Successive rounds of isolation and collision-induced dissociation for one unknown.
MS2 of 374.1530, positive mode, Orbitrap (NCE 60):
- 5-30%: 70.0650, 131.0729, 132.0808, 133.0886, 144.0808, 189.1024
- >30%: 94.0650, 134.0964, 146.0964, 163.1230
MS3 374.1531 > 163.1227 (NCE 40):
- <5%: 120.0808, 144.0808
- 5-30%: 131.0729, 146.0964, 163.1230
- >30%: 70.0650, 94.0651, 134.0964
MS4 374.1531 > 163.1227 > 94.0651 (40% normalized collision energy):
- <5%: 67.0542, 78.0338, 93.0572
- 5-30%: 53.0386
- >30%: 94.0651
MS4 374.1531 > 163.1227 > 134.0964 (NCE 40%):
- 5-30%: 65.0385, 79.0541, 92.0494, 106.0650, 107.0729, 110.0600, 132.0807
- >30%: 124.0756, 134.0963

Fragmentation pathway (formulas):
C19H24N3O3S+ -(C9H9NO3S)-> C10H15N2+ -(C4H7N)-> C6H8N+
C19H24N3O3S+ -(C9H9NO3S)-> C10H15N2+ -(CH3N)-> C9H12N+
- Ion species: [M+H]+
- Anyone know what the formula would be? C19H23N3O3S
- Give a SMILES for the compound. Cc1cccc(C2CCCN2C(=O)NCc2ccc(S(C)(=O)=O)cc2)n1
